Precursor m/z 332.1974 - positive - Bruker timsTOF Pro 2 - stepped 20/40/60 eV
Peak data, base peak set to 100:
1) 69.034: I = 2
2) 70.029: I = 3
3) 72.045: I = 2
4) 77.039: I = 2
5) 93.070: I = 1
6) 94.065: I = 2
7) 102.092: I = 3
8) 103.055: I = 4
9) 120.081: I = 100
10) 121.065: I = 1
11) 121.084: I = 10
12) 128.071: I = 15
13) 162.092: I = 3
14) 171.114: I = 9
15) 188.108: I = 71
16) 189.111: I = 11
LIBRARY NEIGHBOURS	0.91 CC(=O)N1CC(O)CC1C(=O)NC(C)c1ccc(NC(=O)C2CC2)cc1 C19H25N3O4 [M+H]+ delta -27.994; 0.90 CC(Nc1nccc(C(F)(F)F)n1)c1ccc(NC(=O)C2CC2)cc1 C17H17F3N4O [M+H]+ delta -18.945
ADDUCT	[M+H]+
FORMULA	C18H25N3O3
FRAGMENTS	188.108 C12H14NO+; 171.114 C8H15N2O2+; 162.092 C10H12NO+; 128.071 C6H10NO2+; 120.081 C8H10N+; 103.055 C8H7+; 70.029 C3H4NO+
SMILES	CC(NC(=O)N1CCOCC1C)c1ccc(NC(=O)C2CC2)cc1
